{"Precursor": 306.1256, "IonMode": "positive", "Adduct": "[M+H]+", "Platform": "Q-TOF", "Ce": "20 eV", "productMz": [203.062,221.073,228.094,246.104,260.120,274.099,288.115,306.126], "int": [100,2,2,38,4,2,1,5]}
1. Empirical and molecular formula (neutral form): C15H16FN3O3
2. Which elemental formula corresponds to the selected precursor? C15H17FN3O3+
3. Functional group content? ester; amide; methoxy; benzene ring; pyrazole; aryl fluoride
4. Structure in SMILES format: COC(=O)C(C)NC(=O)c1cc(C)n(-c2cccc(F)c2)n1
